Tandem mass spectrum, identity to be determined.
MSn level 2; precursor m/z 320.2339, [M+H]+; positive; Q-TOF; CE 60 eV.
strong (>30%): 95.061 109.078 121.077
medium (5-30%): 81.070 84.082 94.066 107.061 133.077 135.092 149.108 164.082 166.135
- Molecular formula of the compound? C18H29N3O2
- Structure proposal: CC(C)C1OCCCC1C(=O)N1CCC(c2ccnn2C)CC1
